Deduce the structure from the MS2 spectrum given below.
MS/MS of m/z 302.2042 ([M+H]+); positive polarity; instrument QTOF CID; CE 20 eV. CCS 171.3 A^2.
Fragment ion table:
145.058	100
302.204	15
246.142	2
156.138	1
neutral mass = 301.1966
precursor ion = C15H26F2N3O+
fragments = 145.058 C6H7F2N2+
formula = C15H25F2N3O
rdbe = 4
groups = tertiary amine; pyrazole
smiles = CCN(Cc1cnn(CC(F)F)c1)C1CCOC(C)(C)C1
name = N-{[1-(2,2-difluoroethyl)-1H-pyrazol-4-yl]methyl}-N-ethyl-2,2-dimethyloxan-4-amine
